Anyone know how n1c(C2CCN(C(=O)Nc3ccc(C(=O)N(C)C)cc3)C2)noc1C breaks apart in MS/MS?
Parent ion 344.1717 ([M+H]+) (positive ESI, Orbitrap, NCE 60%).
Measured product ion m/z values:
[
• 146.0241 → 1.000 (C8H4NO2+)
• 95.0606 → 0.292 (C5H7N2+)
• 68.0496 → 0.234 (C4H6N+)
• 72.0445 → 0.198 (C3H6NO+)
• 108.0559 → 0.174 (C5H6N3+)
• 43.0179 → 0.151 (C2H3O+)
• 96.0446 → 0.123 (C5H6NO+)
• 84.0558 → 0.103
• 97.0399 → 0.089 (C4H5N2O+)
• 56.0132 → 0.082 (C2H2NO+)
• 138.0667 → 0.066 (C6H8N3O+)
• 90.0341 → 0.065 (C6H4N+)
• 112.0873 → 0.064 (C5H10N3+)
• 191.0825 → 0.052 (C10H11N2O2+)
• 54.0339 → 0.051 (C3H4N+)
• 136.0398 → 0.043
• 81.0449 → 0.039 (C4H5N2+)
• 70.0652 → 0.037 (C4H8N+)
• 109.0400 → 0.037 (C5H5N2O+)
• 137.0715 → 0.032 (C7H9N2O+)
]
